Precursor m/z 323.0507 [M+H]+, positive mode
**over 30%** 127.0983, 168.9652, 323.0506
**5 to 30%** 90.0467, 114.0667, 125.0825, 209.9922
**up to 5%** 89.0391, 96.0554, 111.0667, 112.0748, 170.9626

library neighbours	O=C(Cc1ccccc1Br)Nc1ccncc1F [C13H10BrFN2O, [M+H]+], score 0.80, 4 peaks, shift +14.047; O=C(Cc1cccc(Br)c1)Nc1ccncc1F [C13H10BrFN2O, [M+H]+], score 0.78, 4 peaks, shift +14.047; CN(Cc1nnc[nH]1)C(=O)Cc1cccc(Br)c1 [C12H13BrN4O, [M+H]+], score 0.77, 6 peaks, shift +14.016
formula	C13H15BrN4O
smiles	Cc1nnc(N(C)C(=O)Cc2ccc(Br)cc2)n1C
instrument	Bruker timsTOF Pro 2
collision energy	20/40/60 eV combined
ccs	169.5
